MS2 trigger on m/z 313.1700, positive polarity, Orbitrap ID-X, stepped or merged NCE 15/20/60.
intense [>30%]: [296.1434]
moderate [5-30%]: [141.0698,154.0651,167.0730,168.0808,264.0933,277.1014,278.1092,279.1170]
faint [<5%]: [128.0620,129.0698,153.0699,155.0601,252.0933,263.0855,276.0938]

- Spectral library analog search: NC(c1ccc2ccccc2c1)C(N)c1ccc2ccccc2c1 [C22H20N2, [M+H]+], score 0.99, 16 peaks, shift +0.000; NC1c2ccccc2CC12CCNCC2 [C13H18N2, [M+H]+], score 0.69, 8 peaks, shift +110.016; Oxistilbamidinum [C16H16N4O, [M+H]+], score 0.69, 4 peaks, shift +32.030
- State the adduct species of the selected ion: [M+H]+
- Identify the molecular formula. C22H20N2
- Major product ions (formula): 296.1434 C22H18N+, 279.1170 C22H15+, 278.1092 C22H14+, 168.0808 C12H10N+, 141.0698 C11H9+
- Elucidated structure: NC(c1cccc2ccccc12)C(N)c1cccc2ccccc12
- Substance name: (1R,2R)-1,2-Di(naphthalen-1-yl)ethane-1,2-diamine
